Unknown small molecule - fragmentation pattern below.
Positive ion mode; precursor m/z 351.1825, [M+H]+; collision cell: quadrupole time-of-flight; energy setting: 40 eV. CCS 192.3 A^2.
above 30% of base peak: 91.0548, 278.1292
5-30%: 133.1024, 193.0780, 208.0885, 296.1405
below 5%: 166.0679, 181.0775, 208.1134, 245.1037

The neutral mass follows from [M+H]+ as 351.1825 - 1.0073 = 350.1752 Da.
Entry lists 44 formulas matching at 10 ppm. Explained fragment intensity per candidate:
C20H22N4O2 +2.7 ppm, 100%
C12H26N6O4S +4.6 ppm, 98%
C13H19FN10O +7.1 ppm, 94%
Candidate C20H22N4O2 preferred (+2.7 ppm, RDBE 12); candidates such as C12H26N6O4S achieve the same coverage only with more heteroatom kinds.
The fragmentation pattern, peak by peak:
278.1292 C17H16N3O+, loss of C3H7NO
133.1024 C10H13+, loss of C10H10N4O2
91.0548 C7H7+, loss of C13H16N4O2; benzyl/tropylium
ID: c1cc(-c2noc(C(CC)Cc3ccccc3)n2)cnc1C(=O)N(C)C  FORMULA: C20H22N4O2
